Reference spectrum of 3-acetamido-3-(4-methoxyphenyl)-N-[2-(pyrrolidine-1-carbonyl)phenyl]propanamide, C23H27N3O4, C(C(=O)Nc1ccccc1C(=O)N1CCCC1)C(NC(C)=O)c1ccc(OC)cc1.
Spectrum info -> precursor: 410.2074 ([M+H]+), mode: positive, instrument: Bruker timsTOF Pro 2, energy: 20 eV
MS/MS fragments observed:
strong (>30%): 280.097 178.087
medium (5-30%): 72.081 339.136 191.119 161.063
weak (<5%): 217.100 217.096 221.096
